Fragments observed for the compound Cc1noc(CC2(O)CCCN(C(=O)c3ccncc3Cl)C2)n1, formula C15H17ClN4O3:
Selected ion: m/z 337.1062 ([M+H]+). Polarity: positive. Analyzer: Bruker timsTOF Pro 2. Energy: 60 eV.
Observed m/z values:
big peaks, 30-100%: 84.9838, 111.9950 [C5H3ClN+], 139.9903 [C6H3ClNO+]. mid-size peaks, 5-30%: 76.0182 [C5H2N+], 78.0338 [C5H4N+], 114.0104 [C5H5ClN+]. small peaks, 0-5%: 80.0493 [C5H6N+], 96.0809 [C6H10N+], 147.0549 [C8H7N2O+].
